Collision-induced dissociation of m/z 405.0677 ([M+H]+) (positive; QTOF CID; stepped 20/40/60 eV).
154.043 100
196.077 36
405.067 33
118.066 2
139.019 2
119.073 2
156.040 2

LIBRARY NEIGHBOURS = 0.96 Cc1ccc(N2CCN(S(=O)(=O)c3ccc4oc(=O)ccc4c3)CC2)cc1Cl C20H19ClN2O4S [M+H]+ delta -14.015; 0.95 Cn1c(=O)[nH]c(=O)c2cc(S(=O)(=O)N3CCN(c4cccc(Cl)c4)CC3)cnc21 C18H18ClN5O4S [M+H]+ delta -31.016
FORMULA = C19H17ClN2O4S
FRAGMENTS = 154.043 C8H9ClN+
RDBE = 12
SMILES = O=c1ccc2cc(S(=O)(=O)N3CCN(c4ccc(Cl)cc4)CC3)ccc2o1
